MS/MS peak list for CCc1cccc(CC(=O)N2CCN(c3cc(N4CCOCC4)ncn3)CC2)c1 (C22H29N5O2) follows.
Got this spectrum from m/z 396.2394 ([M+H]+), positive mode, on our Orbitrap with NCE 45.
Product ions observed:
Large (above 30% of base peak): 119.0854	207.1242	250.1665 | Medium (5-30%): 181.1084	190.1227	233.1398	396.2408 | Small (below 5%): 70.0650	216.1382	248.1521
